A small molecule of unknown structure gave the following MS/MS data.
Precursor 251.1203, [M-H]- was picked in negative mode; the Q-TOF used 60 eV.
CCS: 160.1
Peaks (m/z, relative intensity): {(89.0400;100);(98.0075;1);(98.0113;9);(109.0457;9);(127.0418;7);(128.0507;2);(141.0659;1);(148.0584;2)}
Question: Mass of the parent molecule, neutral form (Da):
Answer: 252.1274
Question: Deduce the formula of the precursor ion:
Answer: C13H16FN2O2-
Question: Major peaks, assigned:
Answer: 109.0457 C7H6F-; 98.0113 C3H2N2O2-; 89.0400 C7H5-
Question: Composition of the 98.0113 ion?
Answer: C3H2N2O2-
Question: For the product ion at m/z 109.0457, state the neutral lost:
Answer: C6H10N2O2
Question: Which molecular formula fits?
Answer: C13H17FN2O2
Question: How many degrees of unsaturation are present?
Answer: 6
Question: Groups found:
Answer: amide, benzene ring, aryl fluoride
Question: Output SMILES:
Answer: Cc1cc(F)cc(C(=O)NC(C(N)=O)C(C)C)c1
